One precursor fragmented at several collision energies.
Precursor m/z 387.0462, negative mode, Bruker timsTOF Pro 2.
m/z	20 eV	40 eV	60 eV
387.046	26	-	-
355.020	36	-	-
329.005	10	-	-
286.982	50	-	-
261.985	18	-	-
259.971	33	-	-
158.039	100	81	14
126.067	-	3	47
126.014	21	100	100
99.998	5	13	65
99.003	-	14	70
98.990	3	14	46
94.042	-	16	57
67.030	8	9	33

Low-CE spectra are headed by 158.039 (C5H8N3OS-); high-CE spectra are headed by 126.014 (C4H4N3S-).
Adduct: [M-H]-
Fragments: 355.020 C14H13Cl2N4OS-; 259.971 C10H8Cl2NOS-; 158.039 C5H8N3OS-; 126.067 C5H8N3O-; 126.014 C4H4N3S-; 99.998 C2H2N3S-; 99.003 C3H3N2S-; 98.990 C4H3OS-
Formula: C15H18Cl2N4O2S
Smiles: COCCn1cnnc1SCC(=O)NC(C)c1ccc(Cl)cc1Cl
